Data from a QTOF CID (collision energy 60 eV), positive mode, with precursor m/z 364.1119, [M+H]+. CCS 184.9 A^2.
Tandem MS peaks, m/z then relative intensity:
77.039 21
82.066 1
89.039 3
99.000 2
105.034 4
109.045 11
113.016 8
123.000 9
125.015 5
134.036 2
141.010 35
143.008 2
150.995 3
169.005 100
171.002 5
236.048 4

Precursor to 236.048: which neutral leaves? C7H9FO
MolecularFormula: C19H19ClFNO3
Canonical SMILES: O=C(O)c1ccc(Cl)c(CN2CCC(O)(Cc3ccc(F)cc3)C2)c1
